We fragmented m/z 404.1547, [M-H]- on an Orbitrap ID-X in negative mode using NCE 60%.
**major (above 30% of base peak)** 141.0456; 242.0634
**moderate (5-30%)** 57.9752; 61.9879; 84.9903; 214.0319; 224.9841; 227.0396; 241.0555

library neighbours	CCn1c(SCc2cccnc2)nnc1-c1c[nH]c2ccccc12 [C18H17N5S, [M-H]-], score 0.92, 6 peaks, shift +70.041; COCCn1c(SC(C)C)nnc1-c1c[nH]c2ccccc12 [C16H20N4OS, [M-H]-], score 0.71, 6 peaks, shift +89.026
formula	C22H23N5OS
precursor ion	C22H22N5OS-
fragments	241.0555 C12H9N4S-, 227.0396 C11H7N4S-, 57.9752 CNS-
smiles	CCn1c(SCC(=O)NCCc2ccccc2)nnc1-c1c[nH]c2ccccc12
